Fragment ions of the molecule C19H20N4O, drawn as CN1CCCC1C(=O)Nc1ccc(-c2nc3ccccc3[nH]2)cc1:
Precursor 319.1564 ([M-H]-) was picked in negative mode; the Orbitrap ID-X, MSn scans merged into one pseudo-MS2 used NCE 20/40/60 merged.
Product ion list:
**30-100%** 207.0799 [C13H9N3-] 319.1566 [C19H19N4O-] 234.0672 [C14H8N3O-] 180.0693
**5-30%** 218.0723 [C14H8N3-] 206.0724 [C13H8N3-] 208.0879 [C13H10N3-]
**0-5%** 236.0829 [C14H10N3O-]
